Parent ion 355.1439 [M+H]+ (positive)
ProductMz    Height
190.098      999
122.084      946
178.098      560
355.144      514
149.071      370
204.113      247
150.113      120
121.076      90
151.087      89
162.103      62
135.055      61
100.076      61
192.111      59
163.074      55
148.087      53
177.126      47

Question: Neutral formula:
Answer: C15H22N4O4S
Question: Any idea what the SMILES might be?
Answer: CN(C)c1ccc(C(=O)N2CC(S(=O)(=O)N3CCOCC3)C2)cn1
Question: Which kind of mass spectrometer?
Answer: Bruker timsTOF Pro 2
Question: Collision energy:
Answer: 40 eV
Question: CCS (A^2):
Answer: 190.0
